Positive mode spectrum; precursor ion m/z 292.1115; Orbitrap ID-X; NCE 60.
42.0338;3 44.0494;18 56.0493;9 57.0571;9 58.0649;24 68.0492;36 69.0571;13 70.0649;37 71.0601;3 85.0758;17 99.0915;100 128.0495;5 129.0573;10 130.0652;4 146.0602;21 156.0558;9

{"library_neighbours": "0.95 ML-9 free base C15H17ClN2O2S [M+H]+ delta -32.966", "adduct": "[M+H]+", "neutral_mass": "291.1041", "candidate_formulas": "C14H17N3O2S (+0.3 ppm), C11H21ClF3NS (+2.4 ppm), C9H12F3N7O (-4.5 ppm); 18 CHNOPSFCl formulas within 5 ppm", "formula": "C14H17N3O2S", "precursor_ion": "C14H18N3O2S+", "fragments": "99.0915 C5H11N2+, 70.0649 C4H8N+, 68.0492 C4H6N+, 58.0649 C3H8N+, 44.0494 C2H6N+", "class": "Isoquinolines and derivatives", "groups": "secondary amine; sulfonamide; benzene ring; pyridine", "name": "Fasudil", "smiles": "O=S(=O)(c1cccc2cnccc12)N1CCCNCC1"}
